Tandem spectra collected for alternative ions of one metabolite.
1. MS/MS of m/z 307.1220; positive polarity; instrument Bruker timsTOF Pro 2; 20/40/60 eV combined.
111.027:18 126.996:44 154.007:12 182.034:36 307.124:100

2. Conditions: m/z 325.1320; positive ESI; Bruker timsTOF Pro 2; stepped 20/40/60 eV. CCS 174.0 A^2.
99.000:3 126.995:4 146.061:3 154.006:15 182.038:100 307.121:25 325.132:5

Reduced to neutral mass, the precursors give 324.1253 from 307.1220 as [M+H-H2O]+, 324.1247 from 325.1320 as [M+H]+.
{"formula": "C16H21ClN2O3", "fragments": "from the [M+H]+ precursor, 307.121 C16H20ClN2O2+, 182.038 C9H9ClNO+, 154.006 C7H5ClNO+, 126.995 C6H4ClO+, 99.000 C5H4Cl+", "smiles": "CN(CC1(CO)CC1)C(=O)CN1CCOc2ccc(Cl)cc21"}
